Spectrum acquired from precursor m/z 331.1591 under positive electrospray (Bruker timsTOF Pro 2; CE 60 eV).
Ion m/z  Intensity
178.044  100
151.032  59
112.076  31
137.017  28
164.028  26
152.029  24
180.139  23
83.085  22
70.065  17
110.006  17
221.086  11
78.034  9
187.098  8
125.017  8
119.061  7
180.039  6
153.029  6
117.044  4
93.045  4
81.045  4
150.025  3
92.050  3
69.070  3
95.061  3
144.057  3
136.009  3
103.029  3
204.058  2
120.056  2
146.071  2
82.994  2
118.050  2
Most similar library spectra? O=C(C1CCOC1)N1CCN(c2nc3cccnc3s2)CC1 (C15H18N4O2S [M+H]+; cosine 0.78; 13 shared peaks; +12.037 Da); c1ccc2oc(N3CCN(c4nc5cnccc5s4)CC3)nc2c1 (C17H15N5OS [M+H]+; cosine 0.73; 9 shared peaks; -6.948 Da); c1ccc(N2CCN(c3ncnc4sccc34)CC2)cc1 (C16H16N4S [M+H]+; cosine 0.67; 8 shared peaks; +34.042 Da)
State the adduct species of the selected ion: [M+H]+
Formula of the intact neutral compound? C17H22N4OS
What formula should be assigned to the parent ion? C17H23N4OS+
Assign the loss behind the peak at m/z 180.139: C6H5N3S
Functional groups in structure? amide, pyridine, piperazine, thiazole
Propose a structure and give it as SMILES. N1(c2nc3cccnc3s2)CCN(C(=O)CC2CCCC2)CC1
